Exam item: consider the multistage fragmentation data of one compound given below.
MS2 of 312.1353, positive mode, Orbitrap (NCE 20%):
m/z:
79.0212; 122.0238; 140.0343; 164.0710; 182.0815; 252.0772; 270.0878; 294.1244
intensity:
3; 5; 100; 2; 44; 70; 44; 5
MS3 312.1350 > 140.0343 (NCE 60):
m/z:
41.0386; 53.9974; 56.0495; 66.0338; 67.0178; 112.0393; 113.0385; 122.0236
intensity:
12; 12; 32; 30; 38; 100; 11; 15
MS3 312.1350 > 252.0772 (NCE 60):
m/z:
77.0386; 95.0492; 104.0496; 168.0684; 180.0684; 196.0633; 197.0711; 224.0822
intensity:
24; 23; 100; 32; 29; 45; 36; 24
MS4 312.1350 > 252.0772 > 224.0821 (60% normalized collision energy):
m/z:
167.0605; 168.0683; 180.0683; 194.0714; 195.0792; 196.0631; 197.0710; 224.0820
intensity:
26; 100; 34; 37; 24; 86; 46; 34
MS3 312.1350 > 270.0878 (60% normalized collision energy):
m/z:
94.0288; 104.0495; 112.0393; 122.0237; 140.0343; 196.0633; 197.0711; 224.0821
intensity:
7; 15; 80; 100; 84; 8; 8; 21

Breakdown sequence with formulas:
C17H18N3O3+ -(C3H8O)-> C14H10N3O2+ -(CO)-> C13H10N3O+
C17H18N3O3+ -(C3H6)-> C14H12N3O3+
Question: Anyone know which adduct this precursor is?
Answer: [M+H]+
Question: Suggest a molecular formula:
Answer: C17H17N3O3
Question: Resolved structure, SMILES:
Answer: CC(C)Oc1ncccc1C(=O)Nc1ccc2c(c1)CC(=O)N2
